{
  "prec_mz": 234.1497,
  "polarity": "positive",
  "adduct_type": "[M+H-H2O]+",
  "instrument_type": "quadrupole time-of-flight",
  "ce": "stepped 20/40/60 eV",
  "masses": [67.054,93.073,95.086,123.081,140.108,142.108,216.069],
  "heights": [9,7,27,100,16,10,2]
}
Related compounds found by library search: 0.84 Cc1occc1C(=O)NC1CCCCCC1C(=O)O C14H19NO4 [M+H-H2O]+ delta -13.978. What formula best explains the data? C14H21NO3. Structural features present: carboxylic acid; amide. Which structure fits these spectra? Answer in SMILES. O=C(NC1CCCCCC1C(=O)O)C1CC=CC1.
